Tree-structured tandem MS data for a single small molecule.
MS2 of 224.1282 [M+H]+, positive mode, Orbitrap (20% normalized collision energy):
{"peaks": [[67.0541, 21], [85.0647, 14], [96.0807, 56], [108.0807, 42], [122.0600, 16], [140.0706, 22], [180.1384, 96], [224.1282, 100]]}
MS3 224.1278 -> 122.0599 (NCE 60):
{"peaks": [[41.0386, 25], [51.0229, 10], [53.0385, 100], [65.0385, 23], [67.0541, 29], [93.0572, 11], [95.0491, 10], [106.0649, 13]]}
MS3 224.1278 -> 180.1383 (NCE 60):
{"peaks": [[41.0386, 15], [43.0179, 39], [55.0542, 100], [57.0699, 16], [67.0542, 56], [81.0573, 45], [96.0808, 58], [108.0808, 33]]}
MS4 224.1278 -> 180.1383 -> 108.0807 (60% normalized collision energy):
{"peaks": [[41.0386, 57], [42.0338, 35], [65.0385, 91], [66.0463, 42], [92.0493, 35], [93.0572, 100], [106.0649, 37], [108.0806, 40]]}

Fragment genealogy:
C12H18NO3+ -(C5H10O2)-> C7H8NO+
C12H18NO3+ -(CO2)-> C11H18NO+ -(C4H8O)-> C7H10N+
{"formula": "C12H17NO3", "smiles": "Cc1cc(C(=O)O)c(C)n1C1CCOCC1"}
